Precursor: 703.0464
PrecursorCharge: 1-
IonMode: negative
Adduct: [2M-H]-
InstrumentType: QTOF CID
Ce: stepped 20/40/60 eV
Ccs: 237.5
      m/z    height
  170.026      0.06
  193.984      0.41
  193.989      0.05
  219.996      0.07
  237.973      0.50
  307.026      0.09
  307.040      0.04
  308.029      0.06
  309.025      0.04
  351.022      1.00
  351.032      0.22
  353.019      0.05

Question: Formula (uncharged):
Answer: C15H13ClN2O4S
Question: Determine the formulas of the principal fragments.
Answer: 193.984 C9H5ClNS-
Question: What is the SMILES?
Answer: O=C(O)C1COCCN1C(=O)c1csc(-c2cccc(Cl)c2)n1
